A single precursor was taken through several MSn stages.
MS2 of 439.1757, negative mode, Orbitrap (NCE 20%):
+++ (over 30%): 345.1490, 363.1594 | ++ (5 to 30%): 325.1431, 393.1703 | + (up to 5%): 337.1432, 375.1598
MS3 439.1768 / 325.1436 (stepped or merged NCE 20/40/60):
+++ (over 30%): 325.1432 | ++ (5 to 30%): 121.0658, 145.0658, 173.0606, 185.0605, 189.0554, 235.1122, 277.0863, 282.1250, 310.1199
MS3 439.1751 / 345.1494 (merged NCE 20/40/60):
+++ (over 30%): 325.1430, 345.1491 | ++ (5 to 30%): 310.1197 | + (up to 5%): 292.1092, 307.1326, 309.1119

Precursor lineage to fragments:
C22H28FO8-, minus C2H7FO4 gives C20H21O4-
C22H28FO8-, minus C2H6O4 gives C20H22FO4-
adduct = [M+HCOO]-
formula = C21H27FO6
smiles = CC12C=CC(=O)C=C1CCC1C3CC(O)C(O)(C(=O)CO)C3(C)CC(O)C12F
name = triamcinolone
